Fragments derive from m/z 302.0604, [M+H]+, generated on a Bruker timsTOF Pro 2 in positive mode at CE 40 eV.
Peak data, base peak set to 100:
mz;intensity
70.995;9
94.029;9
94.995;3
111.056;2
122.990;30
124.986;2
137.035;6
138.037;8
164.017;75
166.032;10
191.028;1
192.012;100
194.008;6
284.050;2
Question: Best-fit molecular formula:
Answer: C14H11N3O3S
Question: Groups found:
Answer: amide; pyridine; furan; thiazole
Question: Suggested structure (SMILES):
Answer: Cc1sc(-c2ccco2)nc1C(=O)Nc1ncccc1O
